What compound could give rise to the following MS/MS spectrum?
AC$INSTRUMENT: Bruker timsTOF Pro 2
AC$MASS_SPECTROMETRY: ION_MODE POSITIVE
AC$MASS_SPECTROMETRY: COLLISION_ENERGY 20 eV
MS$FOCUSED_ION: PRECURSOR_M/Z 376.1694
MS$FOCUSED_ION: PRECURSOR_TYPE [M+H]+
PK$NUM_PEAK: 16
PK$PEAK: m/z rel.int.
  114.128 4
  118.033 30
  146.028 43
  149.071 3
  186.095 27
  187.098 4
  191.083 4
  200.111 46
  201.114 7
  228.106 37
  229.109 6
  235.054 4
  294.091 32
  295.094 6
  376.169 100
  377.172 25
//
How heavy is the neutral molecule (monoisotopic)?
375.1617
Parent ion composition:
C19H26N3O3S+
Which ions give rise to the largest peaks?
294.091 C13H16N3O3S+, 235.054 C11H11N2O2S+, 200.111 C10H18NOS+, 186.095 C9H16NOS+, 118.033 C4H8NOS+
What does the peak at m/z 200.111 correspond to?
C10H18NOS+
Determine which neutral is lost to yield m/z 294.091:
C6H10
Which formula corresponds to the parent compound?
C19H25N3O3S
How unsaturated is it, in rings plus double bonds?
9
Which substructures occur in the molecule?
amide; methoxy; thioether; benzene ring
Canonical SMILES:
COc1cccc(-c2noc(CSCC(=O)N(C)C3CCCCC3)n2)c1
